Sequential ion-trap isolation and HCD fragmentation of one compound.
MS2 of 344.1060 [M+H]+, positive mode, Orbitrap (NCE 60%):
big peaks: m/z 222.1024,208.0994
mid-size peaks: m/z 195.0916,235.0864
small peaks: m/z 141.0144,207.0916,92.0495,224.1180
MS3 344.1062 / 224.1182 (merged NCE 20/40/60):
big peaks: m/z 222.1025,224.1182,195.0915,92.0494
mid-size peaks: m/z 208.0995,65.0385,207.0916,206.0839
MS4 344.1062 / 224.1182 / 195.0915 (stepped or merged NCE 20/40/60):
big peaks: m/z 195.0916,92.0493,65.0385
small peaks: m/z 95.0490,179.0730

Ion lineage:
C17H18N3O3S+, minus C3H4O3S gives C14H14N3+, minus CH3N gives C13H11N2+
{"formula": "C17H17N3O3S", "smiles": "CS(=O)(=O)CC(=O)NCc1ccc(-n2cnc3ccccc32)cc1"}
